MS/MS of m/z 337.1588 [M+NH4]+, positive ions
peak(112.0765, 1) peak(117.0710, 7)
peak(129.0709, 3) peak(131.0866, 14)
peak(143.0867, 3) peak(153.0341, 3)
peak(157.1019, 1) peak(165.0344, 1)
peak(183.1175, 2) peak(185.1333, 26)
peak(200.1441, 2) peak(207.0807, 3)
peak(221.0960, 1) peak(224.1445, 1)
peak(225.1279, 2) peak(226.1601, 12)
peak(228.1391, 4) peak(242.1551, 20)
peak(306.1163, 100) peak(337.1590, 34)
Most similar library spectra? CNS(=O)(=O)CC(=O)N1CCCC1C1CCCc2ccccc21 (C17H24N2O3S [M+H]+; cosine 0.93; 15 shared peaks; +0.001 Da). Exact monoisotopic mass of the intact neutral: 319.1256. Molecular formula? C12H16F3N5O2. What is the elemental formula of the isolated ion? C12H20F3N6O2+. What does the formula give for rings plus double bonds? 6. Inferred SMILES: O=C(Nc1ccn(CC(N)=O)n1)C1CN(C)CC1C(F)(F)F. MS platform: Bruker timsTOF Pro 2. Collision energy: 20 eV. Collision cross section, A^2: 172.8.
